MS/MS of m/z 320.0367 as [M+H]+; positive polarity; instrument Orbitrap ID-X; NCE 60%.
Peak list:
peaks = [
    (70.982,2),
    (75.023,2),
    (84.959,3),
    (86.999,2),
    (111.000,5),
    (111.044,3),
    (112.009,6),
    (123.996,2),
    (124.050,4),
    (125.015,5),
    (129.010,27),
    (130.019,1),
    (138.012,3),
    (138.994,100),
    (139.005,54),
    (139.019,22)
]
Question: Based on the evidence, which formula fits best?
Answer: C13H10ClN5OS
Question: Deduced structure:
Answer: Cn1nnc2c(SCC(=O)c3ccc(Cl)cc3)ncnc21
